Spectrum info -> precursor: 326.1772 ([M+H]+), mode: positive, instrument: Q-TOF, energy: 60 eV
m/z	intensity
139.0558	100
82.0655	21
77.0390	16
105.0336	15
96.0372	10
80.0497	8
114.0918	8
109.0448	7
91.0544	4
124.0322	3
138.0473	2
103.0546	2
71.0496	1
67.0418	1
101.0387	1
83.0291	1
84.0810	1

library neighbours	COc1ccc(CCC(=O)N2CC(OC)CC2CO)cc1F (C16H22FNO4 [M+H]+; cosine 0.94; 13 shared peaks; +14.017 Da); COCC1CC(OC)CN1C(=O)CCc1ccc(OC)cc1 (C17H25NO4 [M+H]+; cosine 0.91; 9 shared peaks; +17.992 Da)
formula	C17H24FNO4
fragments	139.0558 C8H8FO+; 114.0918 C6H12NO+; 109.0448 C7H6F+; 105.0336 C7H5O+; 96.0372 C6H5F+; 82.0655 C5H8N+; 80.0497 C5H6N+; 77.0390 C6H5+
groups	amide; methoxy; benzene ring; pyrrolidine; aryl fluoride
smiles	COCC1CC(OC)CN1C(=O)CCc1ccc(OC)c(F)c1
